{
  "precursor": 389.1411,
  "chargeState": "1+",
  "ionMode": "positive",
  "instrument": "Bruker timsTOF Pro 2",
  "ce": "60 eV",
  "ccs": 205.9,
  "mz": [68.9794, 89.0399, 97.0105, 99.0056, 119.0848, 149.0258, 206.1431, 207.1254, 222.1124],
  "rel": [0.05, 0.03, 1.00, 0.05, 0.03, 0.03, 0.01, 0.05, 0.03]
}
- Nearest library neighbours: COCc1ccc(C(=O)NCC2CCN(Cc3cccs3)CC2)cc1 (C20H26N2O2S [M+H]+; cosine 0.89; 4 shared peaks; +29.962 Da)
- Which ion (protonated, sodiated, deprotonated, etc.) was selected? [M+Na]+
- Neutral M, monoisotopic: 366.1514
- Formulas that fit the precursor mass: C20H22N4OS (+1.2 ppm), C10H20F2N10OS (+2.3 ppm), C9H25ClF2N8OS (-2.7 ppm), C16H30O5S2 (-4.3 ppm); 81 CHNOPSFCl formulas within 10 ppm
- What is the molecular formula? C20H22N4OS
- Annotated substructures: amide; benzene ring; thiophene
- Deduced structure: c1cc2c(c(C(C)C)c1)CCN(C(=O)c1cn(Cc3cccs3)nn1)C2
